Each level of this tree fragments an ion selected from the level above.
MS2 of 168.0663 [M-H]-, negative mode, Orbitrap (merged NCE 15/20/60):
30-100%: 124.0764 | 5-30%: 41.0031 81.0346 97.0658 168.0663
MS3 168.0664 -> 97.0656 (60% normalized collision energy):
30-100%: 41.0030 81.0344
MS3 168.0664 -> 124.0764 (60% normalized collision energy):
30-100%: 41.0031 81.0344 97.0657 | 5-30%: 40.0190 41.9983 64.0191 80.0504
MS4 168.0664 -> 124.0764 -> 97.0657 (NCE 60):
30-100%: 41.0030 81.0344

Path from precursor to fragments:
C8H10NO3- -(CO2)-> C7H10NO- -(CHN)-> C6H9O-
1. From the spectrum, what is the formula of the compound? C8H11NO3
2. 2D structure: CC(C)(C)c1ocnc1C(=O)O
